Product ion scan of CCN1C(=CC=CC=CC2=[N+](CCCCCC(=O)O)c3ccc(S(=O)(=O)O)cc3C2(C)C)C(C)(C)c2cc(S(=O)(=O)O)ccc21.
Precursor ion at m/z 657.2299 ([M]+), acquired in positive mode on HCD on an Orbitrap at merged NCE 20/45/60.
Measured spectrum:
mass_to_charge = [69.0697, 195.1043, 224.0378, 252.0690, 278.0850, 302.0850, 338.1059, 657.2319]
I = [46, 25, 27, 100, 32, 53, 30, 29]
assignment = ["C5H9+", "", "C10H10NO3S+", "C12H14NO3S+", "C14H16NO3S+", "C16H16NO3S+", "C16H20NO5S+", "C33H41N2O8S2+"]
